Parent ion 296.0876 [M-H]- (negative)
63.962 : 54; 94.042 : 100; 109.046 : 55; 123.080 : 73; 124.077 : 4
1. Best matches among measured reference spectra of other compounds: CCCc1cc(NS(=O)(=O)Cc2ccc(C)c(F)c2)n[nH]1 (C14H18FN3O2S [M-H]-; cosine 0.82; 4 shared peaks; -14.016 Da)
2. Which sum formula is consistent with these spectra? C13H16FN3O2S
3. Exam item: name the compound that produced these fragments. 1-(3-fluorophenyl)-N-(5-propyl-1H-pyrazol-3-yl)methanesulfonamide
4. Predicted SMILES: CCCc1cc(NS(=O)(=O)Cc2cccc(F)c2)n[nH]1
5. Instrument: Bruker timsTOF Pro 2
6. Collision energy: 60 eV
7. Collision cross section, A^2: 166.5
